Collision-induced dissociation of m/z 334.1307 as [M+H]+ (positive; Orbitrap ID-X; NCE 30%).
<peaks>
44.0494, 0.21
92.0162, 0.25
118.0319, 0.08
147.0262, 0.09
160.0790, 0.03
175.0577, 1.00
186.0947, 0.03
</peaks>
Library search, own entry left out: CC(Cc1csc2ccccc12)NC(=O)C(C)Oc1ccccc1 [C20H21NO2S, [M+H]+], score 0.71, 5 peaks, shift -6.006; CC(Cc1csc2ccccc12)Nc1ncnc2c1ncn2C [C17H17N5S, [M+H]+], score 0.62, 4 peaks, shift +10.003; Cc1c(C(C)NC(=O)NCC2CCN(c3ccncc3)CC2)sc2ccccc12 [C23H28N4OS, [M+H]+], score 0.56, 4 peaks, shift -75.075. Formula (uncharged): C18H23NOS2. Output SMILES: CC(Cc1csc2ccccc12)NC(=O)CSC1CCCC1.
